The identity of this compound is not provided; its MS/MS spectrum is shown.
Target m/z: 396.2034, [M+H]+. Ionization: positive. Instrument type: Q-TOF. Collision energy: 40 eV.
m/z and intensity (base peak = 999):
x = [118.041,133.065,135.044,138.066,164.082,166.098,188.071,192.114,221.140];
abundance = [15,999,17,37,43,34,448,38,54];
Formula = C21H25N5O3
Smiles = CCOc1ccnc(N2CCN(Cc3ncc(-c4ccc(OC)cc4)o3)CC2)n1
Name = 4-ethoxy-2-(4-{[5-(4-methoxyphenyl)-1,3-oxazol-2-yl]methyl}piperazin-1-yl)pyrimidine
